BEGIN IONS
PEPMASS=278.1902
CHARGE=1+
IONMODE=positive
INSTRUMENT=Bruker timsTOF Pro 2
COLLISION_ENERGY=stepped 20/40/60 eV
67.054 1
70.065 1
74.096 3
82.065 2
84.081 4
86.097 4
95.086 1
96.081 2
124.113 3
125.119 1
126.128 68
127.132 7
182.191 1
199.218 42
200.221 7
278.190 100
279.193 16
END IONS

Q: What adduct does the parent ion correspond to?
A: [M+H]+
Q: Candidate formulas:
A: C20H23N (-0.5 ppm), C12H27N3O2S (+1.9 ppm), C14H25F2NO2 (-8.7 ppm); 8 CHNOPSFCl formulas within 10 ppm
Q: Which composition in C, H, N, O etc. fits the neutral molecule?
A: C12H27N3O2S
Q: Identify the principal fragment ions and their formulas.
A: 199.218 C12H27N2+, 126.128 C8H16N+, 84.081 C5H10N+
Q: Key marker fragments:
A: 84.081 = tetrahydropyridinium (piperidine type)
Q: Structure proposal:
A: C(CCN(CC)CC)C1CCN(S(N)(=O)=O)CC1
